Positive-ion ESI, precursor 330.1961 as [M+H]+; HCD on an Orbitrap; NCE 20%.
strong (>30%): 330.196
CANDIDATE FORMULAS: C22H23N3 (-1.1 ppm), C12H29FN3O4P (+2.6 ppm), C9H22F3N9O (-3.4 ppm), C9H28ClN9S (+3.4 ppm), C11H25F2N5O4 (+4.1 ppm); 11 CHNOPSFCl formulas within 5 ppm
FORMULA: C22H23N3
